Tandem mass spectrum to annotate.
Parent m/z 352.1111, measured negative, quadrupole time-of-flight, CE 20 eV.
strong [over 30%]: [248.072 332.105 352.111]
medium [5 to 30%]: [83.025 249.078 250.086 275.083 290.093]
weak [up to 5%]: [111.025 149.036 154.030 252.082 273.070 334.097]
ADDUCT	[M-H]-
NEUTRAL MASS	353.1176
PRECURSOR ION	C19H15FN3O3-
FRAGMENTS	332.105 C19H14N3O3-; 290.093 C17H12N3O2-; 248.072 C16H10NO2-
NEUTRAL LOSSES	FH (hydrogen fluoride) to 332.105
FORMULA	C19H16FN3O3
RDBE	13
GROUPS	amide, phenol, benzene ring, aryl fluoride
SMILES	Cc1nnc(C2Cc3ccccc3CN2C(=O)c2c(O)cccc2F)o1
